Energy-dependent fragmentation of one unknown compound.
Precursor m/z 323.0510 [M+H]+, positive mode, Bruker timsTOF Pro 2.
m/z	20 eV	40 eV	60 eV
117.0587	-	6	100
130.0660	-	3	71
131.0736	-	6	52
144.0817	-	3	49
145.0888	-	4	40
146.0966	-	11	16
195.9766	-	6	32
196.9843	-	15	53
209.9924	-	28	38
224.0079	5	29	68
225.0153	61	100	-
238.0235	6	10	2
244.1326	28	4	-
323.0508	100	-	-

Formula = C13H15BrN4O
Smiles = O=c1nc(CN2CCCCc3cc(Br)ccc32)[nH][nH]1
